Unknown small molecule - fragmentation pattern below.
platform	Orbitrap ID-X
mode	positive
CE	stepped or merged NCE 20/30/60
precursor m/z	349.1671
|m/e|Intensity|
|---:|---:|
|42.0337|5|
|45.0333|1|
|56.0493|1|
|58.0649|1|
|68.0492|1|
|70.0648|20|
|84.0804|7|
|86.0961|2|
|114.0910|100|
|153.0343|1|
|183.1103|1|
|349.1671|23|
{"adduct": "[M+H]+", "neutral_mass": "348.1598", "precursor_ion": "C17H22FN4O3+", "fragments": "114.0910 C6H12NO+, 84.0804 C5H10N+, 70.0648 C4H8N+, 42.0337 C2H4N+", "formula": "C17H21FN4O3", "rdbe": "9", "smiles": "COc1ccc(F)cc1C(=O)Nc1cnn(CCN2CCOCC2)c1"}
